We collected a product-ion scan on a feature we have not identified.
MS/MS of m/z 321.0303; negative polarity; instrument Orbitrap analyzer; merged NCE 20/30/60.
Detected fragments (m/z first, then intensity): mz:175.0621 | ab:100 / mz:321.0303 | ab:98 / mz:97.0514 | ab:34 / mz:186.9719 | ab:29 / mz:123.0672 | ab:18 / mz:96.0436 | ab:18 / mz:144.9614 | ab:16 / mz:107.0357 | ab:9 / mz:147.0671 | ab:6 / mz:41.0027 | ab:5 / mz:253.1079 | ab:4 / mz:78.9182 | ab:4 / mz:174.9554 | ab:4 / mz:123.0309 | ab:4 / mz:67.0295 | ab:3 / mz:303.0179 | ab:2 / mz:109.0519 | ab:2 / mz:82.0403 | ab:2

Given [M-H]-, one obtains M = 321.0303 + 1.0073 = 322.0376 Da.
53 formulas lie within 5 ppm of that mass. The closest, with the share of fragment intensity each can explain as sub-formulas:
C10H12F2N4O2S2 +1.9 ppm, 76%
C13H12ClN4O2P -3.3 ppm, 91%
C14H12Cl2N4O -3.9 ppm, 91%
Rather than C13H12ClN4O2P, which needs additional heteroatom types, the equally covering C14H12Cl2N4O is selected (-3.9 ppm, RDBE 10).
MS2 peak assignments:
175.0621 C8H7N4O-, loss of C6H4Cl2
147.0671 C7H7N4-, loss of C7H4Cl2O
144.9614 C6H3Cl2-, loss of C8H8N4O
97.0514 C3H5N4-, loss of C11H6Cl2O
96.0436 C3H4N4-, loss of C11H7Cl2O
Match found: C14H12Cl2N4O / Cc1nc(NCc2ccc(-c3cc(Cl)cc(Cl)c3)o2)n[nH]1
